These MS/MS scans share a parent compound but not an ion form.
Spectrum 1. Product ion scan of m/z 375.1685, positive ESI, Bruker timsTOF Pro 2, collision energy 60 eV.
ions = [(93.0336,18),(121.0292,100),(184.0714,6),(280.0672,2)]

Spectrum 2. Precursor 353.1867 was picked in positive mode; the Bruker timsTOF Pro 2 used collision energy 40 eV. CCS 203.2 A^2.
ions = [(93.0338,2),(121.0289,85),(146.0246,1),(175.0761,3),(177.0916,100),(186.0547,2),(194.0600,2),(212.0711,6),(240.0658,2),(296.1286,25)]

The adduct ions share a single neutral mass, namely 352.1793 from 375.1685 as [M+Na]+; 352.1794 from 353.1867 as [M+H]+.
FORMULA	C21H24N2O3
FRAGMENTS	from the [M+Na]+ precursor, 184.0714 C10H11NNaO+; 121.0292 C7H5O2+; 93.0336 C6H5O+
SMILES	CC(C)COc1ccc(C(=O)Nc2cccc(C(=O)NC3CC3)c2)cc1
NAME	N-[3-(cyclopropylcarbamoyl)phenyl]-4-(2-methylpropoxy)benzamide
